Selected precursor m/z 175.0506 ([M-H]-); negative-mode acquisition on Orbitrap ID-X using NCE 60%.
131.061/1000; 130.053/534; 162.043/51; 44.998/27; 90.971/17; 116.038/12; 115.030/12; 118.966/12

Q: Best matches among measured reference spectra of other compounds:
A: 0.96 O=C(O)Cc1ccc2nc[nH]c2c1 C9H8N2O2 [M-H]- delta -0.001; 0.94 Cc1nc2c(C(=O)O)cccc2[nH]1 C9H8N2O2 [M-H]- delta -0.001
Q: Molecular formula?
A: C9H8N2O2
Q: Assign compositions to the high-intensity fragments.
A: 162.043 C8H6N2O2-; 131.061 C8H7N2-; 130.053 C8H6N2-
Q: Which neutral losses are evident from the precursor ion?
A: CO2 (carbon dioxide) to 131.061
Q: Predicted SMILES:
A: Cc1nc2ccc(C(=O)O)cc2[nH]1
